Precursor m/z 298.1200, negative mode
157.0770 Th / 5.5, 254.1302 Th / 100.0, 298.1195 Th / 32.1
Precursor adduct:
[M-H]-
exact_mass_neutral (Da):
299.1270
Formulas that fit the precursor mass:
C16H17N3O3 (+1.0 ppm), C13H18FN3O4 (-2.9 ppm), C14H22NO4P (-4.6 ppm); 32 CHNOPSFCl formulas within 10 ppm
Empirical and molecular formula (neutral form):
C16H17N3O3
Structure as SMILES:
Cc1ccc(-c2cc(C(=O)N3CCCC3C(=O)O)[nH]n2)cc1
Which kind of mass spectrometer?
Bruker timsTOF Pro 2
Energy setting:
20 eV
CCS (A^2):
175.5
